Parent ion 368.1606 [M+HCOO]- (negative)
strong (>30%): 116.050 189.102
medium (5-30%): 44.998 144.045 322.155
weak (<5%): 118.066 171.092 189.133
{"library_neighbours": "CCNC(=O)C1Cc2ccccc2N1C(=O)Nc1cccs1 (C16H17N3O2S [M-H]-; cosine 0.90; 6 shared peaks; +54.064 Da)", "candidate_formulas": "C11H25N5O4S (-1.0 ppm), C11H22F5N3O2 (-2.5 ppm), C19H21N3O2 (-3.0 ppm), C12H26FN5S2 (+3.2 ppm), C10H23FN7O2P (-3.4 ppm); 14 CHNOPSFCl formulas within 5 ppm", "formula": "C19H21N3O2", "smiles": "CCNC(=O)C1Cc2ccccc2N1C(=O)NCc1ccccc1", "instrument": "Orbitrap ID-X", "collision_energy": "NCE 15/20/60 merged"}
